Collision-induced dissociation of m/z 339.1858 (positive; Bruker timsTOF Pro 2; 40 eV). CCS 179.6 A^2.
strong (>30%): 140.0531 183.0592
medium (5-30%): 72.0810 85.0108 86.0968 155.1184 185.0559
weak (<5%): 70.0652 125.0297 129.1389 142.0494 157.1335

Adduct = [M+H]+
Formula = C16H26N4O2S
Smiles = CCCN1CCCN(C(=O)NCCc2csc(CC)n2)CC1=O
